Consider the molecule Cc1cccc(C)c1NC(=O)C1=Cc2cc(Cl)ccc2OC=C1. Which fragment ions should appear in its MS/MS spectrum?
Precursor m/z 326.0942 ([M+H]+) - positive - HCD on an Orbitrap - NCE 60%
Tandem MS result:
107.0727:8 122.0962:15 142.0412:7 149.0151:44 177.0101:55 190.0974:7 204.1131:6 205.0050:100
